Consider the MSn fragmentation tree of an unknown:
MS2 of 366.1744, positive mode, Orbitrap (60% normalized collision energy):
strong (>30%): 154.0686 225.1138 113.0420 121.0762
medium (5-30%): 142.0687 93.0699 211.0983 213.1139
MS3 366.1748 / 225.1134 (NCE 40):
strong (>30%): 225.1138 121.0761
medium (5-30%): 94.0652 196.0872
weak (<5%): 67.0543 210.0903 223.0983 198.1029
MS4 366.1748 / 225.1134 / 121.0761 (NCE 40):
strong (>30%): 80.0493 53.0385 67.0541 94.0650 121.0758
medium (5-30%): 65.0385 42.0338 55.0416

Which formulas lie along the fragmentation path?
C20H24N5S+, minus C7H11NS gives C13H13N4+, minus C6H4N2 gives C7H9N2+
Adduct	[M+H]+
Formula	C20H23N5S
Smiles	CC(C)(C)c1csc(CNc2nc(-c3cccnc3)nc3c2CCC3)n1
